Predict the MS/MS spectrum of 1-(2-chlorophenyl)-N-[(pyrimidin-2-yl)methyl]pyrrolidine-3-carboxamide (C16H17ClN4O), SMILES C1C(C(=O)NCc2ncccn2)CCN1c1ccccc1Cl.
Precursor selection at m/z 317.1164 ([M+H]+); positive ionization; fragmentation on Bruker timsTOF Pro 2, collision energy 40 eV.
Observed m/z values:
208.0483  56
206.0376  22 = C11H9ClNO+
190.0423  52 = C11H9ClN+
180.0580  999 = C10H11ClN+
178.0422  133 = C10H9ClN+
160.0877  25 = C9H10N3+
145.0883  38 = C10H11N+
144.0811  40 = C10H10N+
143.0736  31 = C10H9N+
140.0266  67 = C7H7ClN+
138.0108  344 = C7H5ClN+
130.0658  28 = C9H8N+
122.0719  32 = C6H8N3+
111.0001  37 = C6H4Cl+
110.0718  156 = C5H8N3+
93.0453  29 = C5H5N2+
81.0456  24 = C4H5N2+
69.0342  30 = C4H5O+
CCS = 175.5
